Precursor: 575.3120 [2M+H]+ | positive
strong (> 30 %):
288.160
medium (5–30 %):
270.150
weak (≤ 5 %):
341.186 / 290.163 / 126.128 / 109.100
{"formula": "C17H21NO3", "smiles": "O=C(Cc1cccc(C(=O)O)c1)NCC12CCC(CC1)C2", "instrument": "Bruker timsTOF Pro 2", "collision_energy": "40 eV", "ccs": "243.3"}
